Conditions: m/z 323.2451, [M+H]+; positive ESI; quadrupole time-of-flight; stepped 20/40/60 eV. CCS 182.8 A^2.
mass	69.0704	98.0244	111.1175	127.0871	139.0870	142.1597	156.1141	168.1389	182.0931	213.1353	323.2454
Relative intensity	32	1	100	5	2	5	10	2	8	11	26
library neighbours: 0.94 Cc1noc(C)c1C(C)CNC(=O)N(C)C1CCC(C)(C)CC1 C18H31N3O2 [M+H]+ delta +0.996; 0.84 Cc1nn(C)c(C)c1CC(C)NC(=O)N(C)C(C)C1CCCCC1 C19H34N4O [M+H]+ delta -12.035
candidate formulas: C16H35ClN2O2 (-2.7 ppm), C17H30N4O2 (+2.9 ppm), C12H28F2N8 (-8.3 ppm), C22H30N2 (-9.5 ppm); 11 CHNOPSFCl formulas within 10 ppm
formula: C17H30N4O2
smiles: CC(C)c1noc(CCNC(=O)N(C)C(C)C2CCCCC2)n1
name: 1-(1-cyclohexylethyl)-1-methyl-3-{2-[3-(propan-2-yl)-1,2,4-oxadiazol-5-yl]ethyl}urea
